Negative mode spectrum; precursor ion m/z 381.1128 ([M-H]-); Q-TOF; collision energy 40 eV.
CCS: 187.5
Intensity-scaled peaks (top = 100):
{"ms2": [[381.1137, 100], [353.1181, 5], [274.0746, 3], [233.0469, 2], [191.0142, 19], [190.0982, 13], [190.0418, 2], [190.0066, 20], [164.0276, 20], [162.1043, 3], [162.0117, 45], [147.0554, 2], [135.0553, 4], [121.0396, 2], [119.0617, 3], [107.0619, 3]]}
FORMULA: C20H19ClN4O2
GROUPS: amide, benzene ring, pyridine, indole, piperazine, aryl chloride
SMILES: O=C(Cc1c[nH]c2ccc(Cl)cc12)N1CCN(C(=O)c2ccccn2)CC1
